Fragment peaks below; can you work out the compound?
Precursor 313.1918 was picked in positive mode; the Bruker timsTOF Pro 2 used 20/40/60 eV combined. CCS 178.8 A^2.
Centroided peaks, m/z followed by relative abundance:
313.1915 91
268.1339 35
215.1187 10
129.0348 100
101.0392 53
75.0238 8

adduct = [M+H]+
neutral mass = 312.1838
precursor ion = C19H25N2O2+
fragments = 268.1339 C17H18NO2+; 215.1187 C13H15N2O+; 129.0348 C9H5O+; 101.0392 C8H5+; 75.0238 C6H3+
formula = C19H24N2O2
rdbe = 9
groups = amide; tertiary amine; benzene ring; pyrrolidine; alkyne
smiles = O=C(c1ccc(C#C)cc1)N1CC(N(C)C)C2(CCOCC2)C1
